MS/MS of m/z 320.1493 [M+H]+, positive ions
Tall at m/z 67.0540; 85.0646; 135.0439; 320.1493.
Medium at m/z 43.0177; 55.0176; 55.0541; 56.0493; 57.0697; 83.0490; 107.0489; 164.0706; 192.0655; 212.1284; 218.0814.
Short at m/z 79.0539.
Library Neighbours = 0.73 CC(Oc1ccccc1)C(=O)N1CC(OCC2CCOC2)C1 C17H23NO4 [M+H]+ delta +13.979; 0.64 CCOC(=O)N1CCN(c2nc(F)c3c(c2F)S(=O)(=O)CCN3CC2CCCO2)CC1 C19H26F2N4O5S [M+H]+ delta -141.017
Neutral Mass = 319.1420
Candidate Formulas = C17H21NO5 (+0.2 ppm), C9H23ClFN5O4 (-0.7 ppm), C12H22ClN5O3 (+2.8 ppm), C10H18F5N5O (-3.5 ppm), C10H18FN7O4 (+5.0 ppm); 19 CHNOPSFCl formulas within 5 ppm
Formula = C17H21NO5
Smiles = c1cccc2c1OCC(C(=O)N1CC(OCC3CCOC3)C1)O2
Instrument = Orbitrap ID-X
Collision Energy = merged NCE 20/30/60
